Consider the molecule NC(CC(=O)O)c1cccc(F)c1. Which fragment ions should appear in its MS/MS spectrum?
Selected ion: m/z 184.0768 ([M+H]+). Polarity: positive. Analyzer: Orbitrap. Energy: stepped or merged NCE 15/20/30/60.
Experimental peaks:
strong (>30%): 97.0444 125.0393
medium (5-30%): 95.0488 43.0177 77.0382
weak (<5%): 167.0502 103.0538 149.0394
